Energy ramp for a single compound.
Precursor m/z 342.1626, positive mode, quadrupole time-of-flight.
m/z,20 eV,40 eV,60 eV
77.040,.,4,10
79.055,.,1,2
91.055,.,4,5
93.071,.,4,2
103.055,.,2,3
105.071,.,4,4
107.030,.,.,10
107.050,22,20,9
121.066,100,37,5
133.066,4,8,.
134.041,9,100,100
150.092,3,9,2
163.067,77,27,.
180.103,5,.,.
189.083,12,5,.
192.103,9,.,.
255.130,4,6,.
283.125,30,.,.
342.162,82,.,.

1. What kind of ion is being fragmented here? [M+H]+
2. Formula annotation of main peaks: 283.125 C17H16FN2O+, 189.083 C11H10FN2+, 163.067 C9H8FN2+, 134.041 C8H5FN+, 107.030 C7H4F+
3. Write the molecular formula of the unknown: C19H20FN3O2
4. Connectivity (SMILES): CC(=O)NCc1ccc(C2CCCN2Cc2ccc(C#N)cc2F)o1
5. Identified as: N-[(5-{1-[(4-cyano-2-fluorophenyl)methyl]pyrrolidin-2-yl}furan-2-yl)methyl]acetamide
